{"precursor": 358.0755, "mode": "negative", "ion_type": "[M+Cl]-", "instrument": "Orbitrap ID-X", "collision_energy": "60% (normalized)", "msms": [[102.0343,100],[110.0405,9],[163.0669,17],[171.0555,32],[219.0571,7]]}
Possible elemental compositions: C13H15ClFN7 (-0.2 ppm), C18H14FN3O2 (-2.8 ppm), C11H19FN3O5P (+4.5 ppm); 29 CHNOPSFCl formulas within 5 ppm
Which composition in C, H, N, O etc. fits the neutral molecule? C18H14FN3O2
Precursor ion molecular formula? C18H14ClFN3O2-
Best-matching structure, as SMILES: N1(c2ccc(F)cc2)CCC(NC(=O)c2ccc(C#N)cc2)C1=O
